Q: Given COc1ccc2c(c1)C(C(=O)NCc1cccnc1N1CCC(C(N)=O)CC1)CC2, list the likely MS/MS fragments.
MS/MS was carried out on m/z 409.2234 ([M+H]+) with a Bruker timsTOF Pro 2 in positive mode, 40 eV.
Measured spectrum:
107.061 4 C6H7N2+
109.076 8 C6H9N2+
110.060 18 C6H8NO+
121.076 5 C7H9N2+
145.076 3 C9H9N2+
147.081 19 C10H11O+
159.083 4 C11H11O+
161.108 8 C10H13N2+
173.108 100 C11H13N2+
176.107 2 C11H14NO+
189.102 34 C11H13N2O+
200.118 15 C12H14N3+
201.109 7
206.129 19 C11H16N3O+
218.129 28 C12H16N3O+
CCS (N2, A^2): 198.2
